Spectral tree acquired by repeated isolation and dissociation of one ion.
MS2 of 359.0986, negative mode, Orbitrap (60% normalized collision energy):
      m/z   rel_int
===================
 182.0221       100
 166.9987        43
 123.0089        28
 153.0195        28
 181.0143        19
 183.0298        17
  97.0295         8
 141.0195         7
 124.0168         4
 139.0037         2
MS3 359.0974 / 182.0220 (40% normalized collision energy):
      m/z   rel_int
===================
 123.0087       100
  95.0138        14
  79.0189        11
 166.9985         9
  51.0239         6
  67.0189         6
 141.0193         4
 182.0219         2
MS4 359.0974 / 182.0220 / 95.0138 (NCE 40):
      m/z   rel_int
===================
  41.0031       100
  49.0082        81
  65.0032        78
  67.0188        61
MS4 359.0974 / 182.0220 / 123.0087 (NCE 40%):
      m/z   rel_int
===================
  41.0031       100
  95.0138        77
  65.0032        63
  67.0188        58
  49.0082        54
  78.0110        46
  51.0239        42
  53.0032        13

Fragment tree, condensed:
C15H19O10-, minus C7H13O5 gives C8H6O5-, minus C3H3O3 gives C5H3O2-
C15H19O10-, minus C7H13O5 gives C8H6O5-, minus C2H3O2 gives C6H3O3-
Adduct: [M-H]-
Formula: C15H20O10
Smiles: COc1cc(C(=O)OC2OC(CO)C(O)C(O)C2O)cc(O)c1OC
